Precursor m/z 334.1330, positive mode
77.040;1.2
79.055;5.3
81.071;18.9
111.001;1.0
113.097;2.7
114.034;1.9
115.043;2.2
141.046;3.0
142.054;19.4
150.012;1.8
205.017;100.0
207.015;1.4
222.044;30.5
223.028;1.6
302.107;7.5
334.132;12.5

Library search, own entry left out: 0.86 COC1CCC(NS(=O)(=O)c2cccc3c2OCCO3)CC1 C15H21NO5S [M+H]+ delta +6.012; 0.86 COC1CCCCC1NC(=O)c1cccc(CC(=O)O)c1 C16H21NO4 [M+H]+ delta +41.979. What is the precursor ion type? [M+H]+. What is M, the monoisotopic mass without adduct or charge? 333.1244. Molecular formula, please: C17H20ClN3O2. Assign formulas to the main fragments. 222.044 C10H9ClN3O+, 205.017 C10H6ClN2O+, 81.071 C6H9+. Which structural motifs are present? amide, methoxy, benzene ring, pyrazole, aryl chloride. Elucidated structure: COC1CCC(NC(=O)c2ccn(-c3ccc(Cl)cc3)n2)CC1. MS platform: Bruker timsTOF Pro 2. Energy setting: stepped 20/40/60 eV.
